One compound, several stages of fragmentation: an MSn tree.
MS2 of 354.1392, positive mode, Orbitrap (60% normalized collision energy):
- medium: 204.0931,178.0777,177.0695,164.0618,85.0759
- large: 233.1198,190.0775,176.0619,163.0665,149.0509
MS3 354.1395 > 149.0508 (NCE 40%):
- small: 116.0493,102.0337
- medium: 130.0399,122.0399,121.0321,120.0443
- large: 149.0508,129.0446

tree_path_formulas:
C15H21FN5O2S+ -(C7H15N3O2S)-> C8H6FN2+
ADDUCT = [M+H]+
FORMULA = C15H20FN5O2S
SMILES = CC(C)NS(=O)(=O)N1CCN(c2ncnc3c(F)cccc23)CC1
